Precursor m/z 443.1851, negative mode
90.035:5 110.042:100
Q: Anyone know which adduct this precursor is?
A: [M+HCOO]-
Q: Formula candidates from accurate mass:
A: C22H26F4O2 (0.0 ppm), C20H23FN6O2 (+0.6 ppm), C22H29F3OS (-5.6 ppm), C16H28F6O4 (-5.7 ppm), C14H28ClFN6O4 (+6.1 ppm); 93 CHNOPSFCl formulas within 10 ppm
Q: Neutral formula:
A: C20H23FN6O2
Q: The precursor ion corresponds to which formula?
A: C21H24FN6O4-
Q: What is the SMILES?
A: Cc1c(-c2cc(CN3CCC(NC(=O)Nc4ccc(F)cc4)C3)on2)cnn1C
Q: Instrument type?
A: Bruker timsTOF Pro 2
Q: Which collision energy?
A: 60 eV
Q: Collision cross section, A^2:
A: 204.9
